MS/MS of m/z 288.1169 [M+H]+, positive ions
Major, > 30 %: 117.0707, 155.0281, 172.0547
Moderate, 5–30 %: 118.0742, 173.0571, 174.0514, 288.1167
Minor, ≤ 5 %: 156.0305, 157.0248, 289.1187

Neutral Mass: 287.1092
Formula: C15H17N3OS
Name: N-(2,3-dihydro-1H-inden-1-yl)-3-methyl-5-(methylamino)-1,2-thiazole-4-carboxamide
Smiles: CNc1snc(C)c1C(=O)NC1CCc2ccccc21
Instrument: Bruker timsTOF Pro 2
Collision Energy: 20 eV
Ccs: 170.6
